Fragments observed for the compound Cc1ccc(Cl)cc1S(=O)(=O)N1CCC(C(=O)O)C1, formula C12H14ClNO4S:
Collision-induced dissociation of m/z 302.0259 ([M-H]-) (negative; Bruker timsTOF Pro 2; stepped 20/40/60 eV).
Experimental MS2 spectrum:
258.036 (rel. 100) <C11H13ClNO2S->
188.978 (rel. 26) <C7H6ClO2S->
203.989 (rel. 11) <C7H7ClNO2S->
302.026 (rel. 10) <C12H13ClNO4S->
125.016 (rel. 6) <C7H6Cl->
